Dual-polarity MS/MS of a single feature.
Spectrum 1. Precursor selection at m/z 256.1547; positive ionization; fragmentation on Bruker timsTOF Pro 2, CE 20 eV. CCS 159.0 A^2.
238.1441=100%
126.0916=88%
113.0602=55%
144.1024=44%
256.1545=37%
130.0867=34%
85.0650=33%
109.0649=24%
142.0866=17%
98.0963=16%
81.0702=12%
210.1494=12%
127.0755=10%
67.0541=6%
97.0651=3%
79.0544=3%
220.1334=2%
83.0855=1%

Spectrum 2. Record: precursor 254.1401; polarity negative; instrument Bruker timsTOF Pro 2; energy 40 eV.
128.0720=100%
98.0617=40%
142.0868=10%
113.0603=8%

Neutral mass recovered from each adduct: 255.1474 from 256.1547 as [M+H]+; 255.1474 from 254.1401 as [M-H]-.
{"formula": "C13H21NO4", "fragments": "from the [M+H]+ precursor, 238.1441 C13H20NO3+; 144.1024 C7H14NO2+; 130.0867 C6H12NO2+; 126.0916 C7H12NO+; 113.0602 C6H9O2+", "smiles": "O=C(O)C(CNC(=O)C1CCCOC1)CC1CC1"}
